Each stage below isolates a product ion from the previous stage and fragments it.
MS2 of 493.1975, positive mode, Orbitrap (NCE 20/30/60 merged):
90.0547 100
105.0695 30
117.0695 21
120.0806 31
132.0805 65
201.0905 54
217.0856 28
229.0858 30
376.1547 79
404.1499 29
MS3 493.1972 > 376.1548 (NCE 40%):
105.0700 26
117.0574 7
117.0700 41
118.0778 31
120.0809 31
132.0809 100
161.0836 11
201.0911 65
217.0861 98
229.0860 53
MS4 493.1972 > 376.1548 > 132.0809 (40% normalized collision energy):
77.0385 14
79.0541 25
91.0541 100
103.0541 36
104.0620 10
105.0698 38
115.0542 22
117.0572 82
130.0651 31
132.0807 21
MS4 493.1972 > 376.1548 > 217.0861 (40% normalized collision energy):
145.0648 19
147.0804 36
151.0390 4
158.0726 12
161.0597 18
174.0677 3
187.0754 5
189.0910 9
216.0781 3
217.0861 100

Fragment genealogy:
C27H29N2O7+ -(C4H7NO3)-> C23H22NO4+ -(C14H12O4)-> C9H10N+
C27H29N2O7+ -(C4H7NO3)-> C23H22NO4+ -(C10H9NO)-> C13H13O3+
{"adduct": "[M+H]+", "formula": "C27H28N2O7", "smiles": "Cc1c(OCC(=O)NC(Cc2ccccc2)C(=O)NCCC(=O)O)ccc2c3c(c(=O)oc12)CCC3", "name": "EiM07-17364"}
